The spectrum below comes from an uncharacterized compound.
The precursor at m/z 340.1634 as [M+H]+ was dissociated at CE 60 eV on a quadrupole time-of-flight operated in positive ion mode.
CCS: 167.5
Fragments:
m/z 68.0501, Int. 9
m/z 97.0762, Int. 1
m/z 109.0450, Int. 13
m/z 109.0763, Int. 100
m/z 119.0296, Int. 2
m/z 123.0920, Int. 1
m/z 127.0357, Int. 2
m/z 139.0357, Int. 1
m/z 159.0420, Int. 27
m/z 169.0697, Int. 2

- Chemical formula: C17H20F3N3O
- Identify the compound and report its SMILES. c1cc(CN(C)C(=O)CCc2c(C)n[nH]c2C)ccc1C(F)(F)F
